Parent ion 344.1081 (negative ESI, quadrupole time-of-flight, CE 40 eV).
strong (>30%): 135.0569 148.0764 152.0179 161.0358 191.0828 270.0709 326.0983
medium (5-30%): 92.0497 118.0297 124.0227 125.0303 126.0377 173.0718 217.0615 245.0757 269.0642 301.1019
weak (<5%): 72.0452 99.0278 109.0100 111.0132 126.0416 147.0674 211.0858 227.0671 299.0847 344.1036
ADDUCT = [M-H]-
FORMULA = C17H19N3O3S
SMILES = CCC(=O)Nc1cccc(C(=O)Nc2sc(C)c(C)c2C(N)=O)c1
